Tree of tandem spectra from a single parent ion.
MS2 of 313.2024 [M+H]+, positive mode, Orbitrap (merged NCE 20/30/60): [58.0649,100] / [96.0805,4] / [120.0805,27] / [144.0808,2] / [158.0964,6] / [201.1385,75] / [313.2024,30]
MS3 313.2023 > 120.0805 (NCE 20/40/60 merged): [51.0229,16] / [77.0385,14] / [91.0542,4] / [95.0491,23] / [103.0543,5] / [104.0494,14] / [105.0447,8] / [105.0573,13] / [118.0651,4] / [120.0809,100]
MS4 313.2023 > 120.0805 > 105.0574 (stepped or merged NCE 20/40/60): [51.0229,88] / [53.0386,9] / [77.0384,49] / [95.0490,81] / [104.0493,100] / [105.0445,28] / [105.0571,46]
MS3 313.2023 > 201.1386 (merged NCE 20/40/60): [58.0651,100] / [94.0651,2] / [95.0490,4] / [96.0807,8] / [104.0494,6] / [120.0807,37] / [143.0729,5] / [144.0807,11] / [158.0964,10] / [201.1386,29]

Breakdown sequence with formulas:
C18H25N4O+ -(C10H15N3O)-> C8H10N+ -(CH3)-> C7H7N+
C18H25N4O+ -(C5H8N2O)-> C13H17N2+
Formula: C18H24N4O
Smiles: CC(C)c1noc(CN2CC3CN(c4ccccc4)CC3C2)n1
